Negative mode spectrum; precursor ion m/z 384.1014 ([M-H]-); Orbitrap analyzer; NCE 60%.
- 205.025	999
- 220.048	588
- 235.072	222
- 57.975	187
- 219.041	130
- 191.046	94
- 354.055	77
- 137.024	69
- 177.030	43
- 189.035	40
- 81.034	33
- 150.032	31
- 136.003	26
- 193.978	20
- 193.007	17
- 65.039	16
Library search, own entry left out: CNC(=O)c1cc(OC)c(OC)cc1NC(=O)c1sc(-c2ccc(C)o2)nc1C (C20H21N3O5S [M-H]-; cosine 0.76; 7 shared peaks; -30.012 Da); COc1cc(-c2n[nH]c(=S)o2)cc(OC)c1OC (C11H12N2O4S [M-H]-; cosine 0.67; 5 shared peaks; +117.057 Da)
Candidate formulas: C14H20ClN7O2S (-0.2 ppm), C19H19N3O4S (-2.5 ppm), C16H21Cl2N5O2 (+3.8 ppm), C18H17FN5O2P (-4.4 ppm); 70 CHNOPSFCl formulas within 5 ppm
Which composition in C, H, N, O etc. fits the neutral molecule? C19H19N3O4S
Identify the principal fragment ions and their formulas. 354.055 C17H12N3O4S-
Predicted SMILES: COc1cc(C(=O)Nc2nnc(Cc3ccccc3)s2)cc(OC)c1OC
